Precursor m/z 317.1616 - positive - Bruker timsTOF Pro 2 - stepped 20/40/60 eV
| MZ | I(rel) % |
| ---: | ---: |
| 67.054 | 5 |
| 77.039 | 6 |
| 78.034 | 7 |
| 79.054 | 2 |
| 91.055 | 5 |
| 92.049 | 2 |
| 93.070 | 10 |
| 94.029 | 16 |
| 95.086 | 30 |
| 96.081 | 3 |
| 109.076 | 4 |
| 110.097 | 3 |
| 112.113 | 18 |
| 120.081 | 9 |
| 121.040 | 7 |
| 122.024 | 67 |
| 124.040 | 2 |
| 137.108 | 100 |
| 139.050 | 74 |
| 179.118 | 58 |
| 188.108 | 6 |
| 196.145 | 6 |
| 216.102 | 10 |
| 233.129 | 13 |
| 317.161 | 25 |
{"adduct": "[M+H]+", "formula": "C16H20N4O3", "smiles": "Cc1nc(C2(NC(=O)c3ccc(O)nc3)CCCCCC2)no1", "name": "6-hydroxy-N-[1-(5-methyl-1,2,4-oxadiazol-3-yl)cycloheptyl]pyridine-3-carboxamide"}
